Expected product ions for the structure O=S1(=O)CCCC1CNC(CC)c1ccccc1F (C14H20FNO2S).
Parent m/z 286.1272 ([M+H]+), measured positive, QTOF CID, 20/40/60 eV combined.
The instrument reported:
big peaks (30-100%): 109.045 150.059
mid-size peaks (5-30%): 83.030 137.076
small peaks (0-5%): 133.032
